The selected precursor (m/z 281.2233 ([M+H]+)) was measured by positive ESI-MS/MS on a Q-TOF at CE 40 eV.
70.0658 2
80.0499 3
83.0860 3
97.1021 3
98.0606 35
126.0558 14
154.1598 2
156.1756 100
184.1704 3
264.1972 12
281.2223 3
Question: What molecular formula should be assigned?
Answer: C16H28N2O2
Question: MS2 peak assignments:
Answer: 156.1756 C10H22N+; 126.0558 C6H8NO2+; 98.0606 C5H8NO+
Question: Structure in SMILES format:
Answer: CCC1(CC)CCCN(C(=O)C2CCNC(=O)C2)CC1
Question: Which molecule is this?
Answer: 4-(4,4-diethylazepane-1-carbonyl)piperidin-2-one
